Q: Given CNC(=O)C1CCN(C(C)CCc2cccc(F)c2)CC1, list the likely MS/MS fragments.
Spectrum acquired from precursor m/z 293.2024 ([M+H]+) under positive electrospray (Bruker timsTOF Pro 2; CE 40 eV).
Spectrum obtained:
82.0651  0.06, 83.0289  0.03, 84.0807  0.34, 94.0651  0.11, 109.0451  1.00, 112.0760  0.63, 112.1124  0.03, 140.1073  0.02, 234.1658  0.03, 262.1602  0.12
